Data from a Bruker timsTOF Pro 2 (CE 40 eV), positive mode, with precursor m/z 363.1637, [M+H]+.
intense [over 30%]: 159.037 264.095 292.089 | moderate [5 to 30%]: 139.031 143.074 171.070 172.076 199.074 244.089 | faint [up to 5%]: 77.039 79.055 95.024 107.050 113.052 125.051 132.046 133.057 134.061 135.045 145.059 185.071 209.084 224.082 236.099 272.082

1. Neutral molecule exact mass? 362.1554
2. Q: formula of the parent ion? C18H21F2N4O2+
3. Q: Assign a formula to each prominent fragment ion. 292.089 C14H12F2N3O2+; 272.082 C14H11FN3O2+; 264.095 C13H12F2N3O+; 244.089 C13H11FN3O+; 224.082 C13H10N3O+; 172.076 C11H10NO+; 159.037 C6H5F2N2O+; 133.057 C5H7F2N2+
4. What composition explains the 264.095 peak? C13H12F2N3O+
5. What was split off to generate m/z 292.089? C4H9N
6. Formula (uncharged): C18H20F2N4O2
7. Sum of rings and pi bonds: 10
8. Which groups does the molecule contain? amide; benzene ring; pyrazole
9. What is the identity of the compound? N-{5-[(cyclopropylmethyl)carbamoyl]-2-methylphenyl}-1-(2,2-difluoroethyl)-1H-pyrazole-5-carboxamide
10. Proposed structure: Cc1ccc(C(=O)NCC2CC2)cc1NC(=O)c1ccnn1CC(F)F
